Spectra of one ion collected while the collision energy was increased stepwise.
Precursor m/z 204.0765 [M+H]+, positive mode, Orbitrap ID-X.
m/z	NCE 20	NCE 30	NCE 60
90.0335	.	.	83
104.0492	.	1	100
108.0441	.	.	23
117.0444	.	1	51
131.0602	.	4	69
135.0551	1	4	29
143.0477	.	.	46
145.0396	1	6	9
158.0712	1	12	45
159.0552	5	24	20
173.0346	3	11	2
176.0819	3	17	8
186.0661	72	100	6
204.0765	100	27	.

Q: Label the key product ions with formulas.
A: 186.0661 C10H8N3O+, 176.0819 C9H10N3O+, 173.0346 C9H5N2O2+, 158.0712 C9H8N3+, 143.0477 C8H5N3+, 108.0441 C6H6NO+, 90.0335 C6H4N+
Q: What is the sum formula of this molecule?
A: C10H9N3O2
Q: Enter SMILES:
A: c1(C(=O)O)cccnc1-c1cnn(C)c1
